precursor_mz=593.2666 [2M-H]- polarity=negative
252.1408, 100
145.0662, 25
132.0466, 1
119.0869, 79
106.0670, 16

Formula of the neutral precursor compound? C18H19NO3
What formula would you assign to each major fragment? 252.1408 C17H18NO-; 145.0662 C10H9O-; 119.0869 C9H11-; 106.0670 C7H8N-
Candidate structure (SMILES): Cc1ccc(C)c(CC(=O)Nc2cccc(CC(=O)O)c2)c1
Which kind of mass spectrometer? Bruker timsTOF Pro 2
Collision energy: 40 eV
Collision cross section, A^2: 236.6
